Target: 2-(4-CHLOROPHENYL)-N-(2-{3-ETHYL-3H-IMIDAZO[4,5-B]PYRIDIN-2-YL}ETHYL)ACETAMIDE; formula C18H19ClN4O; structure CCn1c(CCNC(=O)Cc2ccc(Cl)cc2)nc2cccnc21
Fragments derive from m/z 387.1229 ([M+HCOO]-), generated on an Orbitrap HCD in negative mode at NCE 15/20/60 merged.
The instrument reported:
strong (>30%): 44.9977
medium (5-30%): 41.9980 341.1165
weak (<5%): 168.0214 132.0560 160.0874
